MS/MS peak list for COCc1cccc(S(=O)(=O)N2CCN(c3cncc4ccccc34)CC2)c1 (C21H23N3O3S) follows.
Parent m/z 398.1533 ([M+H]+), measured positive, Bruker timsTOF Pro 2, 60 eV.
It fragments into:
strong (>30%): 143.073 157.076 171.092
medium (5-30%): 129.058 130.065 155.061 156.073 168.075 169.077 170.084 183.092 212.119
CCS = 186.4
